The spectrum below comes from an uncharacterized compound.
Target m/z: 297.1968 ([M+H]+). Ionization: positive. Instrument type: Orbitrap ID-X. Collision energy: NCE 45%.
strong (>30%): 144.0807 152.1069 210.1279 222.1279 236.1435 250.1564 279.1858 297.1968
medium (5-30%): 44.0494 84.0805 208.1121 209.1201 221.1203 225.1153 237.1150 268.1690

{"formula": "C19H24N2O", "smiles": "CCC12CCCN3CCc4c(n(c5ccccc45)C(O)C1)C32", "name": "14-Isoeburnamine"}
